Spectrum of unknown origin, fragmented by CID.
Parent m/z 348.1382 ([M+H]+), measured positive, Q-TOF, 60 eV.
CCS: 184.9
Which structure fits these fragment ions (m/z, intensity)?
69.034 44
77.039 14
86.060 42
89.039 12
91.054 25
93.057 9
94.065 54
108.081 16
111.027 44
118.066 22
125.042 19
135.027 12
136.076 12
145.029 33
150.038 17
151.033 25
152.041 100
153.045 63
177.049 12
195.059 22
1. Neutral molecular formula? C17H21N3O3S
2. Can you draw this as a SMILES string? Cc1cc(-c2csc(NC(=O)CCCNC(=O)C3CC3)n2)c(C)o1
3. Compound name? 4-(cyclopropylformamido)-N-[4-(2,5-dimethylfuran-3-yl)-1,3-thiazol-2-yl]butanamide
